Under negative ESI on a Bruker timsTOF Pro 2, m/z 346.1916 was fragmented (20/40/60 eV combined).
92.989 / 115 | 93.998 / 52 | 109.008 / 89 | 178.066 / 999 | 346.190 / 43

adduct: [M-H]-
formula: C14H29N5O3S
fragments: 178.066 C5H12N3O2S-; 109.008 CH5N2O2S-; 93.998 CH4NO2S-; 92.989 CH3NO2S-
smiles: CNS(=O)(=O)N1CCN(C(=O)NCCN2CCC(C)CC2)CC1
name: N-[2-(4-methylpiperidin-1-yl)ethyl]-4-(methylsulfamoyl)piperazine-1-carboxamide
